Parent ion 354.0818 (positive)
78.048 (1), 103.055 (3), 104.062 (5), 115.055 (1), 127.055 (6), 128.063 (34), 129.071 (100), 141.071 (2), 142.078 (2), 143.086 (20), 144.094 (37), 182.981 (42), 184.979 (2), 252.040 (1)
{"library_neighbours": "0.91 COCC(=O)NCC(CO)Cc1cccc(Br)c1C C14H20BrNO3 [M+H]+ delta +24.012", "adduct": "[M+H]+", "formula": "C15H20BrN3O2", "fragments": "182.981 C8H8Br+, 144.094 C11H12+, 143.086 C11H11+, 129.071 C10H9+, 128.063 C10H8+, 104.062 C8H8+", "rdbe": "7", "groups": "amide; imide; tertiary amine; urea; benzene ring; pyrrolidine; aryl bromide", "smiles": "c1(C2CCCN2CCC(=O)NC(N)=O)ccc(Br)c(C)c1", "instrument": "Bruker timsTOF Pro 2", "collision_energy": "60 eV", "ccs": "173.5"}
